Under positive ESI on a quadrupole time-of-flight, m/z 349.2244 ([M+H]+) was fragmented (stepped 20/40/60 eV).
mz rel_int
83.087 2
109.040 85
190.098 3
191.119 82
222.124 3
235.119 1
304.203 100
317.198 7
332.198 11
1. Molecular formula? C18H28N4O3
2. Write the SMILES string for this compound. COCC1(C(N)=O)CCCN1C(=O)c1cc(C)n(C2CCCCC2)n1
